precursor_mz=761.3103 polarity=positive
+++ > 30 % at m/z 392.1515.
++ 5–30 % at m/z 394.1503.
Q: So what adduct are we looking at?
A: [2M+Na]+
Q: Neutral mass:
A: 369.1610
Q: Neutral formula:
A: C18H27NO5S
Q: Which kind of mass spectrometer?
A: Bruker timsTOF Pro 2
Q: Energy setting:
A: 40 eV
Q: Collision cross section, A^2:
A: 283.0
